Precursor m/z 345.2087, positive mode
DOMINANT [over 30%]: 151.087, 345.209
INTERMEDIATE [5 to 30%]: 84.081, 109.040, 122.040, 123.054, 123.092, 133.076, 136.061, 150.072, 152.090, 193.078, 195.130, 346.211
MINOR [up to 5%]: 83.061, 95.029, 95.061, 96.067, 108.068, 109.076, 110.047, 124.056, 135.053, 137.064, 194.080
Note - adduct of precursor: [M+H]+
Mass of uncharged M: 344.2012
Candidate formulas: C19H25FN4O (+0.5 ppm), C11H29FN6O3S (+2.4 ppm), C11H24N10O3 (-5.4 ppm); 32 CHNOPSFCl formulas within 10 ppm
Formula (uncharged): C19H25FN4O
Key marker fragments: 84.081 = tetrahydropyridinium (piperidine type)
Elucidated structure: C1CN(C(=O)c2c(C)n[nH]c2C(C)C)CCC1Nc1ccccc1F
MS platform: Bruker timsTOF Pro 2
Collision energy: stepped 20/40/60 eV
Collision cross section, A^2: 192.6
